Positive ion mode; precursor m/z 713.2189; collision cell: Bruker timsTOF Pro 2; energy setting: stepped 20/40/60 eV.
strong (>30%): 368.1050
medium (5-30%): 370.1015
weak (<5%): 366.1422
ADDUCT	[2M+Na]+
FORMULA	C16H21ClFNO4
